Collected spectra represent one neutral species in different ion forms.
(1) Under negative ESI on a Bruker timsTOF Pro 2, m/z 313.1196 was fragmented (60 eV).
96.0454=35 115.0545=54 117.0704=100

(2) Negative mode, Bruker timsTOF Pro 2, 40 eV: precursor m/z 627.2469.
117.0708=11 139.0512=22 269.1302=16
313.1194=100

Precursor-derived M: 314.1269 from 313.1196 as [M-H]-, 314.1271 from 627.2469 as [2M-H]-.
Question: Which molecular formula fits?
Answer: C17H18N2O4
Question: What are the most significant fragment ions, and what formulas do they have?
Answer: from the [2M-H]- precursor, 313.1194 C17H17N2O4-; 269.1302 C16H17N2O2-; 139.0512 C6H7N2O2-; 117.0708 C9H9-
Question: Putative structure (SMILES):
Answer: OC(=O)C1CN(C(=O)c2oc(C)nc2C)CC1c1ccccc1
